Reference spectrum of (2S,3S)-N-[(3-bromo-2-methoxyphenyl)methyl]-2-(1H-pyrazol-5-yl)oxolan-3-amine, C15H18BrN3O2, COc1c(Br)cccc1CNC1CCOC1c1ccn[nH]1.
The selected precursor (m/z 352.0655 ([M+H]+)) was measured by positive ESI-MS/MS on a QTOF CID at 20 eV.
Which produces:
S (over 30%):
198.9759, 352.0653, 334.0549
M (5 to 30%):
137.0716, 308.0392, 279.0128, 322.0555
W (up to 5%):
170.9814, 109.0766, 136.0877, 152.0826
CCS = 170.9
